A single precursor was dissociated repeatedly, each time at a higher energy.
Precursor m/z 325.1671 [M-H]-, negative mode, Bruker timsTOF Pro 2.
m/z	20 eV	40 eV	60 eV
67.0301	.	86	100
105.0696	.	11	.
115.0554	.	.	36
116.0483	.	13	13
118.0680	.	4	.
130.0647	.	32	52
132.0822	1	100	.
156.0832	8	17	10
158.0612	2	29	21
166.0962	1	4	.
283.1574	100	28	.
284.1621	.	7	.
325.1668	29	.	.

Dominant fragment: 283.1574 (C16H19N4O-) at low energy, 67.0301 (C3H3N2-) at high energy.
fragments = 283.1574 C16H19N4O-; 158.0612 C10H8NO-; 156.0832 C11H10N-; 132.0822 C9H10N-; 130.0647 C9H8N-; 115.0554 C9H7-; 105.0696 C8H9-; 67.0301 C3H3N2-
formula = C18H22N4O2
smiles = CC(=O)N1Cc2ccccc2CC1C(=O)NCCCn1cccn1
name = (3S)-2-acetyl-N-[3-(1H-pyrazol-1-yl)propyl]-1,2,3,4-tetrahydroisoquinoline-3-carboxamide
